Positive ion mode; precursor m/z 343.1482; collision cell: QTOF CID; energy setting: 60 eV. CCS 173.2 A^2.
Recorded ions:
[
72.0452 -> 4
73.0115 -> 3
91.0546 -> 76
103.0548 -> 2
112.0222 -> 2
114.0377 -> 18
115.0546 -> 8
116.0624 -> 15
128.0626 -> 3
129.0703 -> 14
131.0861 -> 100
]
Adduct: [M+H]+
Formula: C19H22N2O2S
Smiles: Cc1csc(C2CN(C(=O)C3CCCc4ccccc43)CCO2)n1
Name: 2-(4-methyl-1,3-thiazol-2-yl)-4-(1,2,3,4-tetrahydronaphthalene-1-carbonyl)morpholine
